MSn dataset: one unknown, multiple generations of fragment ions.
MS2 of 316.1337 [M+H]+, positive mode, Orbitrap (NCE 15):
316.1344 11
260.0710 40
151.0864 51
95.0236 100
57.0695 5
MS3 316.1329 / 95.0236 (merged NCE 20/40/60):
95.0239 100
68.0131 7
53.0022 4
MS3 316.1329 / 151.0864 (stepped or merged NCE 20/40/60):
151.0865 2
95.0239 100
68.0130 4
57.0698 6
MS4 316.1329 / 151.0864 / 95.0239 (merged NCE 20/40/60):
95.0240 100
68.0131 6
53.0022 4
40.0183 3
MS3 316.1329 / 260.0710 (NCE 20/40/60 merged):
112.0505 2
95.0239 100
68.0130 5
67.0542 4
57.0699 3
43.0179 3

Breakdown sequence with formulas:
C13H22N3O4S+, minus C9H19NO3S gives C4H3N2O+
C13H22N3O4S+, minus C5H11NO3S gives C8H11N2O+, minus C4H8 gives C4H3N2O+
C13H22N3O4S+, minus C4H8 gives C9H14N3O4S+
formula: C13H21N3O4S
name: 1-tert-butyl-N-(oxane-3-sulfonyl)-1H-pyrazole-4-carboxamide
smiles: CC(C)(C)n1cc(C(=O)NS(=O)(=O)C2CCCOC2)cn1
